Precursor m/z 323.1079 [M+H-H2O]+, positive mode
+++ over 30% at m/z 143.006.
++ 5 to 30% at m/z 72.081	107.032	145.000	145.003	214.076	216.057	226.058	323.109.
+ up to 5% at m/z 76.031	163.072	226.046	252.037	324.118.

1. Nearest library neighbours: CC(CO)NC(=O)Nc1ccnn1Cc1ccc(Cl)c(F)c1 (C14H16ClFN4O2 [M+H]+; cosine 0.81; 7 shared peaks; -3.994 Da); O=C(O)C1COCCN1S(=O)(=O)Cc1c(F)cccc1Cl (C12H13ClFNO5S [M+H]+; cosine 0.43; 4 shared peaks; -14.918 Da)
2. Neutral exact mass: 340.1102
3. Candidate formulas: C11H19F2N4O4P (0.0 ppm), C13H25O6PS (+0.7 ppm), C15H18ClFN4O2 (+2.8 ppm), C11H16F4N6S (+5.5 ppm), C10H21ClN6O3S (+8.1 ppm); 82 CHNOPSFCl formulas within 10 ppm
4. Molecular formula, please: C15H18ClFN4O2
5. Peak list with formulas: 226.058 C10H10ClFN3+; 143.006 C7H5ClF+; 72.081 C4H10N+
6. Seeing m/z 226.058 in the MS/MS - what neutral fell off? C5H7NO
7. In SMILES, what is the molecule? CC(C)(O)CNC(=O)Nc1ccnn1Cc1ccc(Cl)c(F)c1
8. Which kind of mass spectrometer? Bruker timsTOF Pro 2
9. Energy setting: 20/40/60 eV combined
10. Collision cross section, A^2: 164.3
